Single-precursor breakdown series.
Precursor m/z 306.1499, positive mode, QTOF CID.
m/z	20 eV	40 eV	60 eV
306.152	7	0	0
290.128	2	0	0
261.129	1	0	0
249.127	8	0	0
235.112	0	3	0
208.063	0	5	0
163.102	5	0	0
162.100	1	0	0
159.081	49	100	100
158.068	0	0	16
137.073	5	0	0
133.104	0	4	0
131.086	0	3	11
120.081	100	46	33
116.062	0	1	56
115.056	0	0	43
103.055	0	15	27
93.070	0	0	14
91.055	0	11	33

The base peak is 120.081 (C8H10N+) when the collision energy is low and 159.081 (C11H11O+) when it is high.
ADDUCT: [M+H-CH3OH]+
FORMULA: C21H23NO3
SMILES: COC(CNC(=O)Cc1coc2cc(C)c(C)cc12)c1ccccc1
